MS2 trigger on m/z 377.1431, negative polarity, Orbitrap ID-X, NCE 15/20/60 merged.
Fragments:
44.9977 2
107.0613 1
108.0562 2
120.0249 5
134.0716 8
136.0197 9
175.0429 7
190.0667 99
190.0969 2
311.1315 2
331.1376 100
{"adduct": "[M+HCOO]-", "formula": "C17H18F2N4O", "smiles": "Cc1ccc(N2CCCC(C(=O)Nc3ccc(F)cc3F)C2)nn1"}
